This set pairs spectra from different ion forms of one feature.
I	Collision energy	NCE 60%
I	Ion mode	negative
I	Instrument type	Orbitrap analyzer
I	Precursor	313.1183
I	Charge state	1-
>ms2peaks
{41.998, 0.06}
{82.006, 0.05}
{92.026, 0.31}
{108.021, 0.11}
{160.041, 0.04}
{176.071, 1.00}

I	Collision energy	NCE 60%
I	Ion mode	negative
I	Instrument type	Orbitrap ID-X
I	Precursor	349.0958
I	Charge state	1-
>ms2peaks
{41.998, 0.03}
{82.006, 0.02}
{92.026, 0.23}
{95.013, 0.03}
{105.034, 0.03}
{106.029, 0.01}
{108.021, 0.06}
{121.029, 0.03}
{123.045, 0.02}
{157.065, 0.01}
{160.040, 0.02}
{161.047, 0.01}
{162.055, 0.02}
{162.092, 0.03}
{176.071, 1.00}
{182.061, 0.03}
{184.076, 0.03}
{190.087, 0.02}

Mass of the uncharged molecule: 314.1256 from 313.1183 as [M-H]-; 314.1264 from 349.0958 as [M+Cl]-.
Chemical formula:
C17H18N2O4
For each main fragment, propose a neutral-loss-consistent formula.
from the [M-H]- precursor, 176.071 C10H10NO2-, 160.041 C9H6NO2-, 92.026 C6H4O-, 41.998 CNO-
Identify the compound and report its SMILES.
CC(C)(NC(=O)c1cccc(OCc2cccnc2)c1)C(=O)O
